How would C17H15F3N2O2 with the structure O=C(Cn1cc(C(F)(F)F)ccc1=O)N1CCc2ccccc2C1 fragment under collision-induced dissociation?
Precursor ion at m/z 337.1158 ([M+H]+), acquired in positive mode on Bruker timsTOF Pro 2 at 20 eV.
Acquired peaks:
strong (>30%):
134.0973 / 204.0275 [C8H5F3NO2+]
medium (5-30%):
176.0323 [C7H5F3NO+]
weak (<5%):
108.0439 [C6H6NO+] / 109.0527 [C6H7NO+] / 172.0064
